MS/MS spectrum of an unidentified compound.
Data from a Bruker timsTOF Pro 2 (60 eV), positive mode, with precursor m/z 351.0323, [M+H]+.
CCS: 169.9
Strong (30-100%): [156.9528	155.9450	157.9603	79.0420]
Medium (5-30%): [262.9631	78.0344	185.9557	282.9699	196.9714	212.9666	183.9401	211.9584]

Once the [M+H]+ adduct is accounted for, M = 351.0323 - 1.0073 = 350.0250 Da.
The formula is C13H14BrF3N2O (+2.5 ppm, RDBE 6).
Peak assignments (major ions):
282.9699 C8H7BrF3N2O+, loss of C5H8
262.9631 C8H6BrF2N2O+, loss of C5H9F
212.9666 C7H6BrN2O+, loss of C6H9F3
211.9584 C7H5BrN2O+, loss of C6H10F3
196.9714 C7H6BrN2+, loss of C6H9F3O
185.9557 C6H5BrNO+, loss of C7H10F3N
183.9401 C6H3BrNO+, loss of C7H12F3N
157.9603 C5H5BrN+, loss of C8H10F3NO
79.0420 C5H5N+, loss of C8H10BrF3NO
Explained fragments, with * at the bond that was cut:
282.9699 *N(CC(F)(F)F)C(=O)c1cncc(Br)c1
212.9666 *CN(*)C(=O)c1cncc(Br)c1
211.9584 *CN(*)C(=O)c1cncc(Br)c1
185.9557 *C(=O)c1cncc(Br)c1
Identified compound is 5-bromo-N-(1-cyclopropylethyl)-N-(2,2,2-trifluoroethyl)pyridine-3-carboxamide; C13H14BrF3N2O; CC(C1CC1)N(CC(F)(F)F)C(=O)c1cncc(Br)c1
Why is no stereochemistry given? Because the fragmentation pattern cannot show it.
